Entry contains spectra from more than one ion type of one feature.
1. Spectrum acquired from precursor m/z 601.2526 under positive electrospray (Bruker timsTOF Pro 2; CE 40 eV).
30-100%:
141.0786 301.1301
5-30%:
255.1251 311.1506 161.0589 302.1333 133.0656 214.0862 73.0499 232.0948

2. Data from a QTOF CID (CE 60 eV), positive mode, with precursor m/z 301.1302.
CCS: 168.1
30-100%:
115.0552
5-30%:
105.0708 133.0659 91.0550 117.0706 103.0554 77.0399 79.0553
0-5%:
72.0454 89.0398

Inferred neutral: 300.1227 from 601.2526 as [2M+H]+, 300.1229 from 301.1302 as [M+H]+
formula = C15H16N4O3
fragments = from the [2M+H]+ precursor, 301.1301 C15H17N4O3+, 255.1251 C14H15N4O+, 161.0589 C10H9O2+, 141.0786 C5H9N4O+, 133.0656 C9H9O+
smiles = O=C(CCn1ccnn1)NC1CC(C(=O)O)c2ccccc21
